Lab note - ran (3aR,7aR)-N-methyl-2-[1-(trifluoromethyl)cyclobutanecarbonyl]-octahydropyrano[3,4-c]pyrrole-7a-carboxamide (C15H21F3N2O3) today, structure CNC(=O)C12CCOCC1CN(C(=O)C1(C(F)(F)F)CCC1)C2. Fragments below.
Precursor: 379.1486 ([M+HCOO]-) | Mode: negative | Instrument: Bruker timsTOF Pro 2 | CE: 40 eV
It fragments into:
126.0929 28 C7H12NO-
154.0876 38 C8H12NO2-
166.0475 49
167.0332 14
246.1115 100 C12H15F3NO-
258.1114 91 C13H15F3NO-
276.1205 27
333.1443 42 C15H20F3N2O3-
CCS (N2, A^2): 180.6
